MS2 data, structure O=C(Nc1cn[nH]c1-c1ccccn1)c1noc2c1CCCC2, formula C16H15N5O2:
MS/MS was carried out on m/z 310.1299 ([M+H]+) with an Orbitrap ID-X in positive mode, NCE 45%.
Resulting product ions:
105.045  3
117.057  3
131.060  9
160.074  7
168.065  4
170.059  3
187.061  100
196.061  3
292.119  7
